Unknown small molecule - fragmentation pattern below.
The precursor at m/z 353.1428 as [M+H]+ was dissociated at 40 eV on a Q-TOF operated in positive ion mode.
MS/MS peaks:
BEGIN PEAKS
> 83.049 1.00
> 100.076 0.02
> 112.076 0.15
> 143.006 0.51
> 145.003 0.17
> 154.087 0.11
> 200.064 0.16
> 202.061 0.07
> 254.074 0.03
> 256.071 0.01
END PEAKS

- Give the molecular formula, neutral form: C18H22ClFN2O2
- Give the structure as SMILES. CC1CC1C(=O)NCCC(=O)N(Cc1c(F)cccc1Cl)C1CC1
